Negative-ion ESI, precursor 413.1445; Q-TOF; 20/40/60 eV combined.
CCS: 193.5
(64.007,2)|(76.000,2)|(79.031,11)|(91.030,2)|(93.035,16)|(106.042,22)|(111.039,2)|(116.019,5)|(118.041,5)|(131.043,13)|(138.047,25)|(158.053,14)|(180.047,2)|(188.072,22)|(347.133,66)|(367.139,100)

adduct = [M+HCOO]-
formula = C17H19F3N4O2
precursor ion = C18H20F3N4O4-
neutral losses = CH2O2 (formic acid from the adduct) to 367.139
smiles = Cn1cc(C(NC(=O)NC2CCCOc3ccccc32)C(F)(F)F)cn1
